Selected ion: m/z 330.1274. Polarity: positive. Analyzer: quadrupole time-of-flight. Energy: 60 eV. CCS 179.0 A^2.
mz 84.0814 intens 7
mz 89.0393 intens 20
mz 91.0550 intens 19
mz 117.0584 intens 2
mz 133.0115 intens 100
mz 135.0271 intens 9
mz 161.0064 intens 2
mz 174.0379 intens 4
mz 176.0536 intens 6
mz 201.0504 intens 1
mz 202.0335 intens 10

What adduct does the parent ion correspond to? [M+H]+. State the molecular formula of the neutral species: C17H19N3O2S. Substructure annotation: amide, lactam, benzene ring, thiazole. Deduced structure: Cc1nc(-c2ccccc2)c(C(=O)NC2CCCCNC2=O)s1.
